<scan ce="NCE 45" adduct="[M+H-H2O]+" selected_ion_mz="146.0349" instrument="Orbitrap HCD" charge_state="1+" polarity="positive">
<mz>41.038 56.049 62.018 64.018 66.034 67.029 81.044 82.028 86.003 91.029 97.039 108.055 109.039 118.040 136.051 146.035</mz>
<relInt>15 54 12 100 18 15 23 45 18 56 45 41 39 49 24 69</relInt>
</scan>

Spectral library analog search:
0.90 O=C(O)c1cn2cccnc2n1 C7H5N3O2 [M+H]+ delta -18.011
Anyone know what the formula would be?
C7H5N3O2
